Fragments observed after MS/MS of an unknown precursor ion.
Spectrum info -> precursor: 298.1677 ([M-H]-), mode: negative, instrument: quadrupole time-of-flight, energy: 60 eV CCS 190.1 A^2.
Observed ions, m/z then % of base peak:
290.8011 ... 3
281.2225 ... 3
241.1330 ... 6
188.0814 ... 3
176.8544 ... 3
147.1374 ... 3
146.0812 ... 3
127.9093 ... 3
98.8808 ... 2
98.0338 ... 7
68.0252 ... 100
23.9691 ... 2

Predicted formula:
C16H21N5O
Enter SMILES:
O=C(NCc1c[nH]nn1)c1ccc(N2CCCCCC2)cc1
Which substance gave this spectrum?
4-(azepan-1-yl)-N-[(1H-1,2,3-triazol-4-yl)methyl]benzamide
